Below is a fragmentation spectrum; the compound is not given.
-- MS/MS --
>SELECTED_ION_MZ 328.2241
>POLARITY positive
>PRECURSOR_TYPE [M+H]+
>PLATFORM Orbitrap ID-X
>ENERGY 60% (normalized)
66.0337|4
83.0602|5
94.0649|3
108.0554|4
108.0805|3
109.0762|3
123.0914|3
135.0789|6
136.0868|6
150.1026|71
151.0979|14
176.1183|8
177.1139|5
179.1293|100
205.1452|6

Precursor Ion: C17H26N7+
Formula: C17H25N7
Smiles: CCNc1cc(C)nc(N2CCN(c3ncc(CC)cn3)CC2)n1
